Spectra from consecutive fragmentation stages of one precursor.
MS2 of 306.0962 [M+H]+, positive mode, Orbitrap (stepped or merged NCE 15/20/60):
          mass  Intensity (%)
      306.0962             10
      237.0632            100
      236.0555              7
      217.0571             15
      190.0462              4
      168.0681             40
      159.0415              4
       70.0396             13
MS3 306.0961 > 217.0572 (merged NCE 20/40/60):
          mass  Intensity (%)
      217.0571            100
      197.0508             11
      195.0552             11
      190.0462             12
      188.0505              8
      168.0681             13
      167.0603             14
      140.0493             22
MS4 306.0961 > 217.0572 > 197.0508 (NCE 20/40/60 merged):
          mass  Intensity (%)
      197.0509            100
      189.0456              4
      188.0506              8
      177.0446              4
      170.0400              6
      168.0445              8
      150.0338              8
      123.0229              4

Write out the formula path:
C14H11F3N5+ -(C2H4FN3)-> C12H7F2N2+ -(FH)-> C12H6FN2+
FORMULA: C14H10F3N5
SMILES: c1ccn(-c2cccc(C(F)(F)F)c2)c1C=Nn1cnnc1
